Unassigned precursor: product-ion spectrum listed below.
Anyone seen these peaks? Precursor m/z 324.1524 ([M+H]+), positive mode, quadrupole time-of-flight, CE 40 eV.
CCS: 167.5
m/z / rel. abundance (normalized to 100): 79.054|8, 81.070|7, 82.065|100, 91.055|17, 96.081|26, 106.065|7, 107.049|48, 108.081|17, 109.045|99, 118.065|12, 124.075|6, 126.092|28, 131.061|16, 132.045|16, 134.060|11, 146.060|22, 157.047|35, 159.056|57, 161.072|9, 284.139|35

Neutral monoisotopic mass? 323.1445
Which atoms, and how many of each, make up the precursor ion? C16H20F2N3O2+
Q: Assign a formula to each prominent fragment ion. 284.139 C16H18N3O2+; 159.056 C9H7N2O+; 157.047 C8H7F2O+; 146.060 C9H8NO+; 109.045 C7H6F+; 107.049 C7H7O+; 96.081 C6H10N+; 82.065 C5H8N+
What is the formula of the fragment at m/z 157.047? C8H7F2O+
Loss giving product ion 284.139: F2H2
Do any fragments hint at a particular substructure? 91.055 = benzyl/tropylium
Molecular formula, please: C16H19F2N3O2
Count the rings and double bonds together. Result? 8
Which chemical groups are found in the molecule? secondary amine; benzene ring; pyrrolidine
Structure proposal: CC1CNCC1Cc1nc(Cc2ccccc2OC(F)F)no1
